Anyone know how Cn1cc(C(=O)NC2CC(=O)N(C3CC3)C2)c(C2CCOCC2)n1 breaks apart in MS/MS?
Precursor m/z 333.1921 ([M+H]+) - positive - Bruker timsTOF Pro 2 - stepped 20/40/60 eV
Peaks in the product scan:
96.082 35
106.066 5
123.056 4
124.076 81
137.108 5
147.093 24
149.072 7
165.103 11
175.088 7
193.098 100
210.124 11
333.193 22
Collision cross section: 179.4
